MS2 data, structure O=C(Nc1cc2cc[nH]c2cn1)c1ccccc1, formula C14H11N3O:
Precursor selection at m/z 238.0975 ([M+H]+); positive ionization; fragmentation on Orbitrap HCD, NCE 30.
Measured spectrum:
m/z | Intensity
105.033 | 41
135.055 | 71
220.088 | 100
238.098 | 16
